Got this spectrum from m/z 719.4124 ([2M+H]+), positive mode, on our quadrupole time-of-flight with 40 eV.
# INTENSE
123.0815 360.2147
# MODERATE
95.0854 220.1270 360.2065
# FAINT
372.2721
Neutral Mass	359.2009
Precursor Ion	C40H53F2N6O4+
Fragments	95.0854 C7H11+
Formula	C20H26FN3O2
Rdbe	9
Groups	amide, pyridine, piperidine, aryl fluoride
Smiles	CC1CC(NC(=O)C23CCCCC2C3)CCN1C(=O)c1ccncc1F
Name	N-[1-(3-fluoropyridine-4-carbonyl)-2-methylpiperidin-4-yl]bicyclo[4.1.0]heptane-1-carboxamide
